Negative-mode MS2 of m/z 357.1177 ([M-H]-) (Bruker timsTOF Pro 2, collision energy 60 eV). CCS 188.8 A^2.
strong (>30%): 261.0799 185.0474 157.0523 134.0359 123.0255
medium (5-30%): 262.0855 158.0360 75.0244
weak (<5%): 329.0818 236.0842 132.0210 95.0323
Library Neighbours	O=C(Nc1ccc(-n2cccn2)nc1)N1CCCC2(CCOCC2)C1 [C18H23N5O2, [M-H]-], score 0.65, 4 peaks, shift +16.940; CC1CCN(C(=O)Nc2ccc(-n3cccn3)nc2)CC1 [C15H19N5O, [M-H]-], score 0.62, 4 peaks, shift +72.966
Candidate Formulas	C13H14N10O3 (-0.2 ppm), C13H19F5N4S (-0.2 ppm), C18H16F2N4O2 (+2.4 ppm), C15H20ClF5N2 (+4.1 ppm), C12H19ClN8O3 (-5.3 ppm); 93 CHNOPSFCl formulas within 10 ppm
Formula	C18H16F2N4O2
Smiles	O=C(Nc1ccc2nnc(C3CCC3)n2c1)c1cccc(OC(F)F)c1
Name	N-{3-cyclobutyl-[1,2,4]triazolo[4,3-a]pyridin-6-yl}-3-(difluoromethoxy)benzamide
